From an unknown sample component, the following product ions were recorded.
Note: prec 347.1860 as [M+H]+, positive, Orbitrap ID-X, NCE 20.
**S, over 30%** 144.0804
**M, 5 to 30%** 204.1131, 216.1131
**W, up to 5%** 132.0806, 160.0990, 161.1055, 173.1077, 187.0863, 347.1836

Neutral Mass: 346.1794
Precursor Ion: C21H23N4O+
Formula: C21H22N4O
Groups: urea, benzene ring, indole
Smiles: CCn1cc(NC(=O)NCc2ccc3[nH]c(C)cc3c2)c2ccccc21
